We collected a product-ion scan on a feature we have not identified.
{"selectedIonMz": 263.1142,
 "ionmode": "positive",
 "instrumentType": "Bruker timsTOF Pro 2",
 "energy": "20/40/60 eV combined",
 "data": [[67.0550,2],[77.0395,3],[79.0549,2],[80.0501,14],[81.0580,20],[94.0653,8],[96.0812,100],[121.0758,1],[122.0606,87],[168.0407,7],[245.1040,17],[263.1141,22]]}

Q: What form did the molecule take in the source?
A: [M+H]+
Q: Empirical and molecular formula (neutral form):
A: C12H14N4O3
Q: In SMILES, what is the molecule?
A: Cc1ccc(C(=O)Nc2ccn(CC(=O)O)n2)n1C
Q: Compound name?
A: 2-[3-(1,5-dimethyl-1H-pyrrole-2-amido)-1H-pyrazol-1-yl]acetic acid
